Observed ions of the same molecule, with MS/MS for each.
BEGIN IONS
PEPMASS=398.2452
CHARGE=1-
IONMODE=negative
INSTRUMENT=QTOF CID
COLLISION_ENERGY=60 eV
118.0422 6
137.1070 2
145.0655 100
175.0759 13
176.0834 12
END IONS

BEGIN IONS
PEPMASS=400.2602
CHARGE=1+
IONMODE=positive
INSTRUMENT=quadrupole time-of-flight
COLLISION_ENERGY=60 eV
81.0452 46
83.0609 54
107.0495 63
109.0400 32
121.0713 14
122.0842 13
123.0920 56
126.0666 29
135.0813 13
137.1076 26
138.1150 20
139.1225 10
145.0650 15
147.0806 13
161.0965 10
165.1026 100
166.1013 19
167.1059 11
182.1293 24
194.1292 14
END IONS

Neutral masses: 399.2525 from 398.2452 as [M-H]-; 399.2529 from 400.2602 as [M+H]+.
Best-fit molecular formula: C23H33N3O3. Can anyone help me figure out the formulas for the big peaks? from the [M+H]+ precursor, 165.1026 C9H13N2O+; 123.0920 C7H11N2+; 107.0495 C7H7O+; 83.0609 C4H7N2+; 81.0452 C4H5N2+. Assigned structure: CCOc1ccc(C2(CNC(=O)c3cc(C(C)(C)C)nn3C)CCOCC2)cc1.
